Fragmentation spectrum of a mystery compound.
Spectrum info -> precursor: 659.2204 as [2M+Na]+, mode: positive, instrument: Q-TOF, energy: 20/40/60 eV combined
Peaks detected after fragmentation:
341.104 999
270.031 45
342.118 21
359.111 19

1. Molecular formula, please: C15H18N4O2S
2. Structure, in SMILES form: COc1cccc(Cc2nnc(NC(=O)NCC3CC3)s2)c1
3. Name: 3-(cyclopropylmethyl)-1-{5-[(3-methoxyphenyl)methyl]-1,3,4-thiadiazol-2-yl}urea
